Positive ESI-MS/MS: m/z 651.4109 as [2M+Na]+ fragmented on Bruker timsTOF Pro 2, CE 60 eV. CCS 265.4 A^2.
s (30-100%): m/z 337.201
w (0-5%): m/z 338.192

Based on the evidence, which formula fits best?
C18H26N4O
